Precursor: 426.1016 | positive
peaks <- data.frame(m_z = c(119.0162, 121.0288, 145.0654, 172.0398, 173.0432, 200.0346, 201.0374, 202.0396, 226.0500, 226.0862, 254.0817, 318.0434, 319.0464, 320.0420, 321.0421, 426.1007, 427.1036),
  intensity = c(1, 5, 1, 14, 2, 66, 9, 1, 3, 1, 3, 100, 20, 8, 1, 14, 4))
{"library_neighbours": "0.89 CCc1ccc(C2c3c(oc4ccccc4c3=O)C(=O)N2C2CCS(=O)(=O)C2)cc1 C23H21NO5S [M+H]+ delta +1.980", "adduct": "[M+H]+", "candidate_formulas": "C22H19NO6S (+2.4 ppm), C16H20N5O5PS (+4.8 ppm), C16H24ClNO8S (+7.5 ppm), C20H25ClNO3PS (-9.0 ppm), C11H25Cl2N5O6S (+9.6 ppm); 237 CHNOPSFCl formulas within 10 ppm", "formula": "C22H19NO6S", "fragments": "318.0434 C15H12NO5S+; 254.0817 C15H12NO3+; 200.0346 C11H6NO3+; 172.0398 C10H6NO2+", "name": "2-(1,1-dioxo-1lambda6-thiolan-3-yl)-1-(4-methoxyphenyl)-1H,2H,3H,9H-chromeno[2,3-c]pyrrole-3,9-dione", "smiles": "COc1ccc(C2c3c(oc4ccccc4c3=O)C(=O)N2C2CCS(=O)(=O)C2)cc1", "instrument": "Bruker timsTOF Pro 2", "collision_energy": "stepped 20/40/60 eV", "ccs": "197.9"}
